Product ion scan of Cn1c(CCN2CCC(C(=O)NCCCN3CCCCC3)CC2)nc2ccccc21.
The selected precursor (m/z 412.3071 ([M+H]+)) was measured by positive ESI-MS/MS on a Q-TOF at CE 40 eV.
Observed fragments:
Tall: 124.1126 [C8H14N+] 181.1341 [C10H17N2O+] 183.1504 [C10H19N2O+] 266.2237 [C15H28N3O+]
Medium: 98.0974 [C6H12N+] 126.0921 [C7H12NO+] 150.0921 [C9H12NO+] 155.1182 [C8H15N2O+]
